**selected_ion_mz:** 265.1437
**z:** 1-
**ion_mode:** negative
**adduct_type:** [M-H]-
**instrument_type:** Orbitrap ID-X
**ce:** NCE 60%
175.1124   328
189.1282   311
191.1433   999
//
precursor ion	C15H21O4-
formula	C15H22O4
smiles	CC1C(=O)CC2C3CCC(C(=O)O)C12CC3(C)CO
